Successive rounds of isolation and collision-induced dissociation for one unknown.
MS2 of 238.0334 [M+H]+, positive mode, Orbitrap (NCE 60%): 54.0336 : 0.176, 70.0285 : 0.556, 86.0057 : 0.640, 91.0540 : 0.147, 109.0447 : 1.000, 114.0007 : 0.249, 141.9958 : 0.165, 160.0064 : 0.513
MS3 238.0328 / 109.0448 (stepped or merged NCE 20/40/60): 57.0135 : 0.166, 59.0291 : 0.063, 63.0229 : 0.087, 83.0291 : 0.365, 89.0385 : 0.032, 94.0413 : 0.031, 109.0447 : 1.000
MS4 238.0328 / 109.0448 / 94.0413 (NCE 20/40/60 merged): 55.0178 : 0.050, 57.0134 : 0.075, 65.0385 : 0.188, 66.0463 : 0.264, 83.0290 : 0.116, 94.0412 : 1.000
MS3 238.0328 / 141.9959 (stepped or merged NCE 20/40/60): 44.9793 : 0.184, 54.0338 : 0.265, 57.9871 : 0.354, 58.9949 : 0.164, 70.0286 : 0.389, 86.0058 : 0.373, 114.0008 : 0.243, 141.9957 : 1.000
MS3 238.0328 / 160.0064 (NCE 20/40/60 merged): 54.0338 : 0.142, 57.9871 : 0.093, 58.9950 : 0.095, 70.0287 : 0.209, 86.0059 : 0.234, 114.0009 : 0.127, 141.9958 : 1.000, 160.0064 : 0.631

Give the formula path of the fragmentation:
C11H9FNO2S+, minus C4H3NO2S gives C7H6F+
C11H9FNO2S+, minus C6H5F gives C5H4NO2S+
Which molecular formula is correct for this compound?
C11H8FNO2S
Deduced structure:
O=C(O)c1cnc(Cc2ccc(F)cc2)s1
